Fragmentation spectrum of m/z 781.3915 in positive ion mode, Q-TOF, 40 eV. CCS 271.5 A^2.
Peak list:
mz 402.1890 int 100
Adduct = [2M+Na]+
Neutral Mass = 379.2008
Formula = C21H25N5O2
Precursor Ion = C42H50N10NaO4+
